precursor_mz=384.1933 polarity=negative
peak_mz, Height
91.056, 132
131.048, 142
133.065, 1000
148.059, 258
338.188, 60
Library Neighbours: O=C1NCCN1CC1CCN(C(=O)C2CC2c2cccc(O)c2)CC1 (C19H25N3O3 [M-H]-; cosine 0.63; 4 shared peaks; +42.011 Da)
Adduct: [M+HCOO]-
Candidate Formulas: C20H25N3O2 (+1.2 ppm), C15H28F3N3S (-1.5 ppm), C16H31ClFNO3 (-7.5 ppm); 29 CHNOPSFCl formulas within 10 ppm
Formula: C20H25N3O2
Fragments: 338.188 C20H24N3O2-, 133.065 C9H9O-, 131.048 C9H7O-, 91.056 C7H7-
Neutral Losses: CH2O2 (formic acid from the adduct) to 338.188
Rdbe: 10
Groups: urea; benzene ring; pyridine; morpholine
Smiles: CC(NC(=O)N1CCOC(CCc2ccccc2)C1)c1ccncc1
Instrument: Bruker timsTOF Pro 2
Collision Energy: 40 eV
Ccs: 197.3
